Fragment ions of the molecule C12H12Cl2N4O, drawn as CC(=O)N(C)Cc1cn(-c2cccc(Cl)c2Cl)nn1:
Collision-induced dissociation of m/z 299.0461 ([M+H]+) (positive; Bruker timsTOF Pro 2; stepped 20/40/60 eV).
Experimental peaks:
299.047 (9), 257.036 (43), 229.030 (36), 197.988 (100), 194.061 (8), 193.053 (11), 188.004 (7), 171.972 (7), 163.018 (35), 162.011 (25), 152.027 (6), 144.961 (11), 136.008 (9), 135.000 (4), 128.050 (17), 127.042 (32), 126.034 (13), 108.985 (8), 100.019 (4), 99.024 (8)
CCS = 163.8
